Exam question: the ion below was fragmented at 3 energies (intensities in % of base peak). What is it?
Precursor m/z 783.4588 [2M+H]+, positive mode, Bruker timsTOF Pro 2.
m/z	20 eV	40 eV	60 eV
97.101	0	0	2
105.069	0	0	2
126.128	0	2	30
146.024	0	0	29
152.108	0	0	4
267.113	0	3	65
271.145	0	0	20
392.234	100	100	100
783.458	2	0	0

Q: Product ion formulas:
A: 392.234 C24H30N3O2+, 271.145 C16H19N2O2+, 267.113 C16H15N2O2+, 146.024 C8H4NO2+, 126.128 C8H16N+
Q: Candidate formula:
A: C24H29N3O2
Q: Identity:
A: N-{4-[(2-phenylethyl)carbamoyl]phenyl}-6-azaspiro[2.6]nonane-6-carboxamide
Q: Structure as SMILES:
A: O=C(NCCc1ccccc1)c1ccc(NC(=O)N2CCCC3(CC2)CC3)cc1
